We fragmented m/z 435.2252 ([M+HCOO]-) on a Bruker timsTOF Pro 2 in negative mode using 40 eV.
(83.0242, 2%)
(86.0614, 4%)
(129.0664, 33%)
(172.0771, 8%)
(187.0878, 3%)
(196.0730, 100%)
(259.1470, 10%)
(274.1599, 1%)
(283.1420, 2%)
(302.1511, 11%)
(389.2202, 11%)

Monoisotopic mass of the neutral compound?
390.2267
MolecularFormula:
C20H30N4O4
Observed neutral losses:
CH2O2 (formic acid from the adduct) to 389.2202
Anyone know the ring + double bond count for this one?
8
Molecular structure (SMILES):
CC(c1ccccc1)C(CNC(=O)N1CCOCC1)NC(=O)N1CCOCC1
